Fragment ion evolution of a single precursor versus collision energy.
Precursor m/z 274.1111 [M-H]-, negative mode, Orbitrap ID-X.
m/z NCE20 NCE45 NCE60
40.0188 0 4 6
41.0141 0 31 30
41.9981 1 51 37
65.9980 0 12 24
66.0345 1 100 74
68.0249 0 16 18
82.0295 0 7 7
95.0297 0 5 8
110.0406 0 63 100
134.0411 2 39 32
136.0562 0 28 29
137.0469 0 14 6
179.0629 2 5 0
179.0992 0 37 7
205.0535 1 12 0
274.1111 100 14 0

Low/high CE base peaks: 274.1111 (C13H13FN5O-) / 110.0406 (C6H5FN-).
Major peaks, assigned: 179.0992 C10H12FN2-; 137.0469 C5H5N4O-; 136.0562 C8H7FN-; 134.0411 C8H5FN-; 110.0406 C6H5FN-; 68.0249 C2H2N3-; 66.0345 C4H4N-; 41.9981 CNO-. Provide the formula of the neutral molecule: C13H14FN5O. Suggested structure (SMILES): O=C(c1cn[nH]n1)N1CCN(c2ccc(F)cc2)CC1.
